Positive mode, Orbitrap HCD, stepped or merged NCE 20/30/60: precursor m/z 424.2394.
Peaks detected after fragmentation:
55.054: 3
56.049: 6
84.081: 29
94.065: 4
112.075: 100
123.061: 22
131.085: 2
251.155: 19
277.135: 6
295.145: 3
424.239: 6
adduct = [M+H]+
formula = C25H30FN3O2
smiles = N(Cc1ccc(C)c(F)c1)C(=O)C1CCN(C(=O)NC2CC(c3ccccc3)C2)CC1
